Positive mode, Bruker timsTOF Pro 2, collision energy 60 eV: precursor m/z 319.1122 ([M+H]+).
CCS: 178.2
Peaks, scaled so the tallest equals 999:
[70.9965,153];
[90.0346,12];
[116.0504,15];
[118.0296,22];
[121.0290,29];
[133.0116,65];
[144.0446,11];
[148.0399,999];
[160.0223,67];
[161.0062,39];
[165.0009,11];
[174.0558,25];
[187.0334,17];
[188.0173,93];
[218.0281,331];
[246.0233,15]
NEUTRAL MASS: 318.1038
PRECURSOR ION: C16H19N2O3S+
FRAGMENTS: 218.0281 C11H8NO2S+; 188.0173 C10H6NOS+; 160.0223 C9H6NS+
FORMULA: C16H18N2O3S
RDBE: 9
GROUPS: amide; benzene ring; thiazole
SMILES: c1cc2c(cc1-c1nc(CC(=O)NC(C)(C)C)cs1)OCO2
